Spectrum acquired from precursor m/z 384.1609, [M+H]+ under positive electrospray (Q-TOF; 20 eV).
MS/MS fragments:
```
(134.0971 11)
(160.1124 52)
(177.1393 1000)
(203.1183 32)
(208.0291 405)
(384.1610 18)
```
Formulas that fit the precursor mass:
C18H21N7OS (+2.1 ppm), C14H29N3O5S2 (-3.2 ppm), C22H25NO3S (-4.9 ppm), C22H23ClFN3 (-7.4 ppm), C18H24F2N3O2P (-9.9 ppm); 90 CHNOPSFCl formulas within 10 ppm
What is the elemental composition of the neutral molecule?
C18H21N7OS
Fragment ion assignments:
208.0291 C7H6N5OS+, 203.1183 C12H15N2O+, 177.1393 C11H17N2+, 160.1124 C11H14N+
Inferred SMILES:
Cc1[nH]ncc1-c1nnc(NC(=O)N2Cc3ccccc3N(C)CC2C)s1
